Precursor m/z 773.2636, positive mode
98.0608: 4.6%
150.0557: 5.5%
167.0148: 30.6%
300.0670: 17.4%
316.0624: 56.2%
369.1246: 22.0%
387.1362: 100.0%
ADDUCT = [2M+H]+
NEUTRAL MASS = 386.1278
FORMULA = C20H19FN2O5
PRECURSOR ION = C40H39F2N4O10+
SMILES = COc1ccc(C(=O)N2CCCC2)cc1NC(=O)c1ccc(C(=O)O)cc1F
NAME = 3-fluoro-4-{[2-methoxy-5-(pyrrolidine-1-carbonyl)phenyl]carbamoyl}benzoic acid
INSTRUMENT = Bruker timsTOF Pro 2
COLLISION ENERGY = 60 eV
CCS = 266.9
